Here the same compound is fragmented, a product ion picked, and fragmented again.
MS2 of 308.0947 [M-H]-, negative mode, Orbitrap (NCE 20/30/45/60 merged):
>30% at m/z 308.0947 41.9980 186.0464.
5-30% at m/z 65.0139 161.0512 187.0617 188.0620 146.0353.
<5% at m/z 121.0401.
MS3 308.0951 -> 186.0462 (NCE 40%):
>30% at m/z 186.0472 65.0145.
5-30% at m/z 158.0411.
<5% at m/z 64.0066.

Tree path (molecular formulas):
C16H11FN5O- -(C6H6N2O)-> C10H5FN3-
Q: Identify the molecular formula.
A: C16H12FN5O
Q: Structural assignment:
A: O=C(NN=Cc1cn[nH]c1-c1ccc(F)cc1)c1ccncc1
Q: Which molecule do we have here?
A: N'-{[3-(4-fluorophenyl)-1H-pyrazol-4-yl]methylene}isonicotinohydrazide
